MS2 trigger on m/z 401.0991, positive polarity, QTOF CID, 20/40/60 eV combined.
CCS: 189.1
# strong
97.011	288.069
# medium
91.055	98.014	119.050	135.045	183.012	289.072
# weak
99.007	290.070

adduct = [M+H]+
neutral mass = 400.0915
candidate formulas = C20H20N2O3S2 (+0.7 ppm), C14H22F2N2O5S2 (-5.0 ppm), C20H12F4N4O (-7.2 ppm); 214 CHNOPSFCl formulas within 10 ppm
formula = C20H20N2O3S2
fragments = 288.069 C15H14NO3S+; 119.050 C8H7O+; 97.011 C5H5S+
smiles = Cc1ccc(S(=O)(=O)NCc2ccccc2)cc1C(=O)NCc1cccs1
